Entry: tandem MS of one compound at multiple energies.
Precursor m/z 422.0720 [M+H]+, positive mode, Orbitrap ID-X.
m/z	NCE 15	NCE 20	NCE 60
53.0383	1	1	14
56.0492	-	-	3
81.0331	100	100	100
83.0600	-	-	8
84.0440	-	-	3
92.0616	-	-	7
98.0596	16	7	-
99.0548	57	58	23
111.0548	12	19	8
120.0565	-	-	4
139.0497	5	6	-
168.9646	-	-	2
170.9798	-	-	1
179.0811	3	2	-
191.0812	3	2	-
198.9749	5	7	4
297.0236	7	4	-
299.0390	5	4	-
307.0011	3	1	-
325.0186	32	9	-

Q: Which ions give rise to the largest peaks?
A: 325.0186 C13H14BrN2O3+; 111.0548 C5H7N2O+; 99.0548 C4H7N2O+; 98.0596 C5H8NO+; 81.0331 C5H5O+; 53.0383 C4H5+
Q: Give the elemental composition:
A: C18H20BrN3O4
Q: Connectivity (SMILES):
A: c1(Br)cc(C)ccc1OCC(=O)NN=C(C)CC(=O)NCc1ccco1
